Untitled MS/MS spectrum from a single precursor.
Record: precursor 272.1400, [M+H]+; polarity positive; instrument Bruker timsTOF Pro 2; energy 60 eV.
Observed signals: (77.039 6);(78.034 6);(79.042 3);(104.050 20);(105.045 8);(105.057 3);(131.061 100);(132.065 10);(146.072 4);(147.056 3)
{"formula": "C15H17N3O2", "smiles": "c1cc(C2(c3noc(C4CCCO4)n3)CCC2)ccn1"}
